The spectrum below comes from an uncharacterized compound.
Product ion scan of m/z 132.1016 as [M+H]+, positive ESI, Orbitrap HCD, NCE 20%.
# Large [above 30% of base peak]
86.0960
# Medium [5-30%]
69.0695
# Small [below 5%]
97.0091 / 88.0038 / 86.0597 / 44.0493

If [M+H]+ is correct, the neutral compound is 132.1016 - 1.0073 = 131.0943 Da.
Nothing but C6H13NO2 fits inside 5 ppm (-2.3 ppm off, RDBE 1).
How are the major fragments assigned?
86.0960 C5H12N+, loss of formic acid (or H2O + CO) (CH2O2); leucine/isoleucine immonium
69.0695 C5H9+, loss of CH5NO2
44.0493 C2H6N+, loss of C4H8O2
Fragments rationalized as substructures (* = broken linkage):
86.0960 *C(N)C(C)CC
69.0695 *C(*)C(C)CC
Biosynthesis-based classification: Amino acids and Peptides > Small peptides
These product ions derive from CCC(C)C(N)C(=O)O, molecular formula C6H13NO2.
